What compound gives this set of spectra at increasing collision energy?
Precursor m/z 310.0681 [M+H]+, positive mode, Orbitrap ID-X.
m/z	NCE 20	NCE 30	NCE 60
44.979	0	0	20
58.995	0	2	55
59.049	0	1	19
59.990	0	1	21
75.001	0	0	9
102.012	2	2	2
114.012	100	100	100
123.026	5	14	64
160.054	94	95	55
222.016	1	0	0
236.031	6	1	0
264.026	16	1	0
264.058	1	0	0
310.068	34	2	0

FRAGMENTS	264.026 C11H10N3OS2+, 160.054 C5H10N3OS+, 123.026 C7H7S+, 114.012 C3H4N3S+, 59.990 CH2NS+, 59.049 C3H7O+, 58.995 C2H3S+, 44.979 CHS+
FORMULA	C13H15N3O2S2
SMILES	CCOCc1nnc(NC(=O)CSc2ccccc2)s1
